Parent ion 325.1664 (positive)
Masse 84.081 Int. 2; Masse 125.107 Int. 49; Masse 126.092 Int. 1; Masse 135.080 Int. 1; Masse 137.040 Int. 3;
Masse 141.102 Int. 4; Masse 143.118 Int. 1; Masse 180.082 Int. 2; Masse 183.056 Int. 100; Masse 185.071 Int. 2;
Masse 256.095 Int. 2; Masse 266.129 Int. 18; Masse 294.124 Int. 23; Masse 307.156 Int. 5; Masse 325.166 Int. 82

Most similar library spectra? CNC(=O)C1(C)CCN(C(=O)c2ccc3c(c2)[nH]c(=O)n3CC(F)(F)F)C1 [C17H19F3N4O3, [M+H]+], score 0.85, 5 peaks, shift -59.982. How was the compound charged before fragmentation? [M+H]+. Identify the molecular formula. C18H20N4O2. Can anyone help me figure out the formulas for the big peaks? 307.156 C18H19N4O+; 294.124 C17H16N3O2+; 266.129 C16H16N3O+; 183.056 C11H7N2O+; 125.107 C7H13N2+. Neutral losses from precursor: H2O (water) to 307.156; CH5N (methylamine) to 294.124. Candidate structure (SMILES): CNC(=O)C1CCCN(C(=O)c2cncnc2-c2ccccc2)C1. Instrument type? Orbitrap ID-X. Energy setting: 20% (normalized).
